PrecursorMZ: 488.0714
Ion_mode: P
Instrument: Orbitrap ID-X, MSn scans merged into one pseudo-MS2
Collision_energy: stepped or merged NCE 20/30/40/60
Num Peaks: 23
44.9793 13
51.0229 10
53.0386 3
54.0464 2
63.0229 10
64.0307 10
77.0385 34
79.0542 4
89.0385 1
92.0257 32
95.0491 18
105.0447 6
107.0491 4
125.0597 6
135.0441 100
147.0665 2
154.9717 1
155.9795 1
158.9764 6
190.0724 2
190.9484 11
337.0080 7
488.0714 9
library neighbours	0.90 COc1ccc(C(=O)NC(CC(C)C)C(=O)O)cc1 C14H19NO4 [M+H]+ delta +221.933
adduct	[M+H]+
candidate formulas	C25H11F6NO3 (-0.4 ppm), C22H19Cl2N5O2S (+1.0 ppm), C14H22N3O12PS (-4.2 ppm), C24H17F3NO3PS (+4.6 ppm); 222 CHNOPSFCl formulas within 5 ppm
formula	C22H19Cl2N5O2S
fragments	190.9484 C7H5Cl2S+; 158.9764 C7H5Cl2+; 135.0441 C8H7O2+; 95.0491 C6H7O+; 77.0385 C6H5+; 64.0307 C5H4+; 63.0229 C5H3+; 44.9793 CHS+
diagnostic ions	135.0441 = methylenedioxybenzyl or methoxybenzoyl; 77.0385 = phenyl
smiles	COc1ccc(C(=O)NCCc2nnc3ccc(SCc4ccc(Cl)cc4Cl)nn23)cc1
